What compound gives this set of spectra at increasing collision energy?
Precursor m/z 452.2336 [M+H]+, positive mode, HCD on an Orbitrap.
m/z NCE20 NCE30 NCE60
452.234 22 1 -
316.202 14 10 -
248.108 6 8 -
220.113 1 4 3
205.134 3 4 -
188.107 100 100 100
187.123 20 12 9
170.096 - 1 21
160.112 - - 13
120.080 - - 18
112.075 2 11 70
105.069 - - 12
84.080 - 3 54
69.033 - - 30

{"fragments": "316.202 C18H26N3O2+; 188.107 C12H14NO+; 187.123 C12H15N2+; 170.096 C12H12N+; 160.112 C11H14N+; 120.080 C8H10N+; 112.075 C6H10NO+; 105.069 C8H9+", "formula": "C26H30FN3O3", "smiles": "O=C(NC(CN1CCCC1=O)c1ccccc1)C1CCCN(C(=O)Cc2ccc(F)cc2)C1"}
